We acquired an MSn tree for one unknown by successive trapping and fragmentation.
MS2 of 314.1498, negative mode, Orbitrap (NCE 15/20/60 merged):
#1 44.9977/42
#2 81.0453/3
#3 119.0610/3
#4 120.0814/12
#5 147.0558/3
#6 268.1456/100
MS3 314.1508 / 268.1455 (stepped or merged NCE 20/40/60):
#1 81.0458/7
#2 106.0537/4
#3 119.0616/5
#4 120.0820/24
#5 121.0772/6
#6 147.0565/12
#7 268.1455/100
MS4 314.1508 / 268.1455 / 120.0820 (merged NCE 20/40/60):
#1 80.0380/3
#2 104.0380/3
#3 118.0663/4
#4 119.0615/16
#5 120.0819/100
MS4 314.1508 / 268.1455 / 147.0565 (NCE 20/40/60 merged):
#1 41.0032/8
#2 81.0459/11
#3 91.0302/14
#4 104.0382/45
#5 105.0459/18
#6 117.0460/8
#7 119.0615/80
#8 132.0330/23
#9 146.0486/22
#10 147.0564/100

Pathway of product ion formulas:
C17H20N3O3-, minus CH2O2 gives C16H18N3O-, minus C8H8N2O gives C8H10N-
C17H20N3O3-, minus CH2O2 gives C16H18N3O-, minus C8H11N gives C8H7N2O-
{"adduct": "[M+HCOO]-", "formula": "C16H19N3O", "smiles": "Cc1ccc(NC(=O)C2CC2c2cncn2C)cc1C", "name": "rac-(1R,2R)-N-(3,4-dimethylphenyl)-2-(1-methyl-1H-imidazol-5-yl)cyclopropane-1-carboxamide"}
